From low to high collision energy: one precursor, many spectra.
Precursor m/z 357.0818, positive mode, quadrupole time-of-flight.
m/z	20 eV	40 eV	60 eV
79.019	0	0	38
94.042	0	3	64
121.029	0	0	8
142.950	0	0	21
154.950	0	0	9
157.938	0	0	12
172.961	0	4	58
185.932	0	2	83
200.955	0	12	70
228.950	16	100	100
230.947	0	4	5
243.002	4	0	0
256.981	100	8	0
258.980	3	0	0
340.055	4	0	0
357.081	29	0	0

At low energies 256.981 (C10H10BrO3+) dominates the spectrum; 228.950 (C8H6BrO3+) does so at high energies.
- The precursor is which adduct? [M+H]+
- Which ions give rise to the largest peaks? 256.981 C10H10BrO3+, 228.950 C8H6BrO3+, 200.955 C7H6BrO2+, 172.961 C6H6BrO+, 94.042 C6H6O+, 79.019 C5H3O+
- Based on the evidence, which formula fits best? C15H21BrN2O3
- Molecular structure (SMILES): c1c(C(=O)N2CCC(N)CC2)cc(Br)c(OCC)c1OC
